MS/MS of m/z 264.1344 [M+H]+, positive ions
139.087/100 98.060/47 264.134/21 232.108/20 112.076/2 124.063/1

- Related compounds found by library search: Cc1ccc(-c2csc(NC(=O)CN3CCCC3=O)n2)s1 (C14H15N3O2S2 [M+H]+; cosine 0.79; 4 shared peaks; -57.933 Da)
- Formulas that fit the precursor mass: C13H17N3O3 (+0.5 ppm), C8H18ClN7O (+3.8 ppm), C10H18FN3O4 (-3.8 ppm), C7H18N7O2P (+4.4 ppm); 5 CHNOPSFCl formulas within 5 ppm
- Neutral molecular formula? C13H17N3O3
- What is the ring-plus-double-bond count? 7
- Identity: (2R)-N-(2-methoxy-5-methylpyridin-3-yl)-6-oxopiperidine-2-carboxamide
- Structure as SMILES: COc1ncc(C)cc1NC(=O)C1CCCC(=O)N1
- MS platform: Orbitrap ID-X
- Collision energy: 20% (normalized)
